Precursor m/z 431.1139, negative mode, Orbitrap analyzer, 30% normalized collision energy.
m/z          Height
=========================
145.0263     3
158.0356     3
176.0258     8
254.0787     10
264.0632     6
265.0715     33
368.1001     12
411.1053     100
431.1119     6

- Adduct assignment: [M-H]-
- Monoisotopic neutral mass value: 432.1209
- Formula: C21H16F4N4O2
- Which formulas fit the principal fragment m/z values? 368.1001 C20H13F3N3O-; 158.0356 C8H4N3O-
- How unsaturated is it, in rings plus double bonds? 14
- Based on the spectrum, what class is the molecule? Benzenoids > Benzene and substituted derivatives > Trifluoromethylbenzenes
- Structure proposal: CC1=C(C(=O)Nc2cc3cn[nH]c3cc2F)C(c2ccc(C(F)(F)F)cc2)CC(=O)N1
